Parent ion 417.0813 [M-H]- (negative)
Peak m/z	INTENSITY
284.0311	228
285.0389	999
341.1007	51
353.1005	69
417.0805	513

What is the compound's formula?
C20H18O10
Assigned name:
Juglanin
Candidate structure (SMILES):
O=c1c(OC2OC(CO)C(O)C2O)c(-c2ccc(O)cc2)oc2cc(O)cc(O)c12
Known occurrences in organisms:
Rosa gallica, Polygonum aviculare, Phlebodium decumanum, Rosa rugosa and 23 more
Which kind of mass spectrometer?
Orbitrap ID-X
CE:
NCE 20
